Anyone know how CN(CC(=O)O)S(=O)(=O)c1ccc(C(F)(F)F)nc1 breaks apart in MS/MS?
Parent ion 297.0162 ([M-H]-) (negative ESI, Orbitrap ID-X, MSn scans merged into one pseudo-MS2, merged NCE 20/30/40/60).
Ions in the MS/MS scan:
{{64.970, 4} = HO2S-; {65.998, 3}; {68.996, 56} = CF3-; {74.004, 6} = C5N-; {76.019, 9} = C5H2N-; {92.996, 5}; {142.011, 8}; {146.022, 100} = C6H3F3N-; {155.043, 3}; {162.017, 31}; {175.049, 3}; {190.012, 2}; {209.984, 62} = C6H3F3NO2S-; {239.011, 3} = C7H6F3N2O2S-; {297.016, 6} = C9H8F3N2O4S-}
